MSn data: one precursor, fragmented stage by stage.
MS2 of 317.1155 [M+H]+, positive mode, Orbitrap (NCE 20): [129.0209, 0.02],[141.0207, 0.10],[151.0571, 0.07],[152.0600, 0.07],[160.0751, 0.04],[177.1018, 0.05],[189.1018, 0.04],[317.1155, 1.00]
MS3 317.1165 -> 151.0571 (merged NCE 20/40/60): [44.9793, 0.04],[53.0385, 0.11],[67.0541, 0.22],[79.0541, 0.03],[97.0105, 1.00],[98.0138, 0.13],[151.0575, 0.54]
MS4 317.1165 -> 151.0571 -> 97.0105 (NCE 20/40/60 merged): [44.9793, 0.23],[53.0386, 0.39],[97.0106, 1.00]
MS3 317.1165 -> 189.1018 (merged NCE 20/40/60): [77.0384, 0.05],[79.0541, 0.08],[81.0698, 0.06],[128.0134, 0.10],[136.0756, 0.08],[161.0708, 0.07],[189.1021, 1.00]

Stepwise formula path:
C16H18ClN4O+ -(C5H5ClN2)-> C11H13N2O+
1. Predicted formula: C16H17ClN4O
2. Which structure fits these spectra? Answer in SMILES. O=c1cc2c(nn1CC1CN(c3ccncc3Cl)C1)CCC2
